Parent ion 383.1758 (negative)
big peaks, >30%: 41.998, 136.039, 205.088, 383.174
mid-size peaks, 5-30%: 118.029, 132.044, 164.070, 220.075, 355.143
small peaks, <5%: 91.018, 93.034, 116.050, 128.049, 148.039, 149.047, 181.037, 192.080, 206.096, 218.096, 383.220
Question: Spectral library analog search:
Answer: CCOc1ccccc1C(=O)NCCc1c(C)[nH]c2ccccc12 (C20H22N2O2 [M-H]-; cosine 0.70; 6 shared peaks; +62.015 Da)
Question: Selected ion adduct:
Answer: [M-H]-
Question: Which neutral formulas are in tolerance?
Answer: C25H24N2O2 (-1.8 ppm), C12H23F3N8O3 (-3.8 ppm), C14H26F6N2O3 (-4.4 ppm); 43 CHNOPSFCl formulas within 5 ppm
Question: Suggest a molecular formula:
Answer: C25H24N2O2
Question: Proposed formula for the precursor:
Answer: C25H23N2O2-
Question: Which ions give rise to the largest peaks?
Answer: 205.088 C15H11N-; 136.039 C7H6NO2-; 41.998 CNO-
Question: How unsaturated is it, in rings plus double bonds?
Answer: 15
Question: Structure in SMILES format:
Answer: CCOc1ccccc1C(=O)NCC(c1ccccc1)c1c[nH]c2ccccc12
Question: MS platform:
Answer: Orbitrap ID-X
Question: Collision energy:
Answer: stepped or merged NCE 20/30/60
